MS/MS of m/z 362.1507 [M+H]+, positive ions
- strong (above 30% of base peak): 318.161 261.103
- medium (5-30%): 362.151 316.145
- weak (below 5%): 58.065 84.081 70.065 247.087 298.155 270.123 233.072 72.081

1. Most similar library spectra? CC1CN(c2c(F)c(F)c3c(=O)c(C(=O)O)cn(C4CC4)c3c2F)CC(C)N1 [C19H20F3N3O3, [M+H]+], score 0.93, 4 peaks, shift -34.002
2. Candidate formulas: C11H28N3O6PS (-0.6 ppm), C18H20FN3O4 (-1.0 ppm), C20H24ClNO3 (-2.9 ppm), C15H21F2N3O5 (-4.2 ppm), C12H24N7O2PS (-4.3 ppm); 41 CHNOPSFCl formulas within 5 ppm
3. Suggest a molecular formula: C18H20FN3O4
4. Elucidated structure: CC1COc2c(N3CCN(C)CC3)c(F)cc3c(=O)c(C(=O)O)cn1c23
5. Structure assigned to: Levofloxacin
6. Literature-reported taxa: Streptomyces hygroscopicus
7. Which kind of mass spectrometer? Orbitrap ID-X
8. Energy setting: 30% (normalized)
